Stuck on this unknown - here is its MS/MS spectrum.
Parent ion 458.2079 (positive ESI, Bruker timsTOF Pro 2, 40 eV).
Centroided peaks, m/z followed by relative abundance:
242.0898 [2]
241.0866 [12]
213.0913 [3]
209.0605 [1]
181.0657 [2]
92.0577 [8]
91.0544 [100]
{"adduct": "[M+H]+", "neutral_mass": "457.2002", "fragments": "241.0866 C15H13O3+, 213.0913 C14H13O2+, 91.0544 C7H7+", "diagnostic_ions": "91.0544 = benzyl/tropylium", "formula": "C27H27N3O4", "rdbe": "16", "groups": "amide, methoxy, benzene ring, piperidine, imidazole", "smiles": "COc1cc(C(=O)N2CCC(n3c(=O)[nH]c4ccccc43)CC2)ccc1OCc1ccccc1"}
